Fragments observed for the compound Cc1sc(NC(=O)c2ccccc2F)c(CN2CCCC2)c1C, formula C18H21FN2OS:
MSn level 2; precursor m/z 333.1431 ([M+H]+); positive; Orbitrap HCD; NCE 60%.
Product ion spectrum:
[123.0238 = 100 C7H4FO+, 72.0805 = 15 C4H10N+, 166.0321 = 4 C8H8NOS+]
